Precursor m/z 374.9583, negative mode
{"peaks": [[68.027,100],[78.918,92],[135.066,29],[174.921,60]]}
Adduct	[M-H]-
Formula	C11H13BrN4O2S2
Smiles	Cc1cc(S(=O)(=O)NC2CCCn3ncnc32)sc1Br
Instrument	Bruker timsTOF Pro 2
Collision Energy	60 eV
Ccs	173.2
